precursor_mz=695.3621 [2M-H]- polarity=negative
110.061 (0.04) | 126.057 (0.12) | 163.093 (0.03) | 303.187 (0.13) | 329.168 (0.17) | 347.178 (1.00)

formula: C19H25FN2O3
fragments: 303.187 C18H24FN2O-, 163.093 C11H12F-, 110.061 C6H8NO-
rdbe: 8
smiles: O=C(CN1CCCC1C(=O)O)NCC1(c2ccc(F)cc2)CCCC1
name: (2R)-1-[({[1-(4-fluorophenyl)cyclopentyl]methyl}carbamoyl)methyl]pyrrolidine-2-carboxylic acid
instrument: Bruker timsTOF Pro 2
collision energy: 60 eV
ccs: 255.4
